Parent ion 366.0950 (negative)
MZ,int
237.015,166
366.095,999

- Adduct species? [M-H]-
- Neutral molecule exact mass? 367.1024
- Elemental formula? C16H21N3O3S2
- Formula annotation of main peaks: 237.015 C10H9N2OS2-
- Structure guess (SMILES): O=C(CCCSc1nc2sc3c(c2c(=O)[nH]1)CCCC3)NCCO
- MS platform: Orbitrap ID-X
- Collision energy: NCE 20%
